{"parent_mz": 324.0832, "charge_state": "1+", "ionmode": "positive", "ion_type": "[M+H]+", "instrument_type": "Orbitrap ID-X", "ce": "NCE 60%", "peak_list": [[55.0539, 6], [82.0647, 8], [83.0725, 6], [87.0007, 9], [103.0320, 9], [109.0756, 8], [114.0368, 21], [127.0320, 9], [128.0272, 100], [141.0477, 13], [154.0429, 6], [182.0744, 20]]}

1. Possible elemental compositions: C14H17N3O2S2 (-0.9 ppm), C22H13NS (-2.9 ppm), C8H20Cl2FN5OS (+3.0 ppm), C10H20ClF2NO4S (-3.2 ppm), C14H11F6NO (+4.5 ppm); 37 CHNOPSFCl formulas within 5 ppm
2. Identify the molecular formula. C14H17N3O2S2
3. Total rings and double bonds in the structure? 8
4. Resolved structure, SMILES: Cc1nsc(N2CCC(S(=O)(=O)c3ccccc3)CC2)n1
